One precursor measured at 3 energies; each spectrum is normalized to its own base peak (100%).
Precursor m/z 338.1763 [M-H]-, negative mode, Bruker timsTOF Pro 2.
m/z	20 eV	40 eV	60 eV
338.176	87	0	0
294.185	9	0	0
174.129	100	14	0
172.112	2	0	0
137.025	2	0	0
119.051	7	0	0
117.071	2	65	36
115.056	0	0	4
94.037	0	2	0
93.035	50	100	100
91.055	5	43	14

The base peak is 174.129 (C12H16N-) when the collision energy is low and 93.035 (C6H5O-) when it is high.
Q: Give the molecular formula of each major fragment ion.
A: 174.129 C12H16N-, 117.071 C9H9-, 93.035 C6H5O-, 91.055 C7H7-
Q: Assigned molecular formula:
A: C21H25NO3
Q: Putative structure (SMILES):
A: O=C(O)c1ccccc1OCCN1CCC(Cc2ccccc2)CC1
